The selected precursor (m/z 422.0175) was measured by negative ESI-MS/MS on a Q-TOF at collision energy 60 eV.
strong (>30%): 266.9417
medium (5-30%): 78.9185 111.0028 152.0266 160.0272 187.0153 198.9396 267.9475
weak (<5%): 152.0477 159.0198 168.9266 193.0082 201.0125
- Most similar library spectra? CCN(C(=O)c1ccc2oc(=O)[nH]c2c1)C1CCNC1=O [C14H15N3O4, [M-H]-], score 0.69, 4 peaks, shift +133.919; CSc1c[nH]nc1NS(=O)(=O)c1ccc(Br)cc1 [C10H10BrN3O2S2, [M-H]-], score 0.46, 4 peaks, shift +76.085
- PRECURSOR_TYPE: [M-H]-
- Molecular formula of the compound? C17H18BrN3O3S
- SMILES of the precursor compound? O=C(Nc1nc(CN2CCCCC2)cs1)c1cc(Br)c2c(c1)OCO2
